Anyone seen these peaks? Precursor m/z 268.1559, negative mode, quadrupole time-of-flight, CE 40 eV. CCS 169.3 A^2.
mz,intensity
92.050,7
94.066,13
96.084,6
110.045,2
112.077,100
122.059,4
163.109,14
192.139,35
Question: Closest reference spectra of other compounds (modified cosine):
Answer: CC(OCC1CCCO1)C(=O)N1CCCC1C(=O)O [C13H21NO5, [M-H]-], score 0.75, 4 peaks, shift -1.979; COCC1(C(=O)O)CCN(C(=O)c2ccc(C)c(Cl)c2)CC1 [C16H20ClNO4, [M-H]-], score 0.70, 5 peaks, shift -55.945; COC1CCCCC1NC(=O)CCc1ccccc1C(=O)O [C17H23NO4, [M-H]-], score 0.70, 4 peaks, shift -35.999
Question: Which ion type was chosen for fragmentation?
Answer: [M-H]-
Question: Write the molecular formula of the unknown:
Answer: C14H23NO4
Question: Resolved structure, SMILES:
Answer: O(C)CC1(C(=O)O)CCN(C(=O)C2CC2(C)C)CC1
